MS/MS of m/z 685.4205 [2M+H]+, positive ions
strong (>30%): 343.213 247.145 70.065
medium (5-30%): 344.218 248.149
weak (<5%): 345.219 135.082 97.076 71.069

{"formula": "C19H26N4O2", "fragments": "343.213 C19H27N4O2+; 247.145 C14H19N2O2+; 135.082 C9H11O+; 70.065 C4H8N+", "diagnostic_ions": "70.065 = pyrrolinium (proline/pyrrolidine immonium)", "name": "2-(3,5-dimethyl-1H-pyrazol-4-yl)-N-[(4-methoxy-3-methylphenyl)methyl]pyrrolidine-1-carboxamide", "smiles": "[nH]1nc(C)c(C2CCCN2C(=O)NCc2ccc(OC)c(C)c2)c1C", "instrument": "Bruker timsTOF Pro 2", "collision_energy": "40 eV", "ccs": "253.2"}
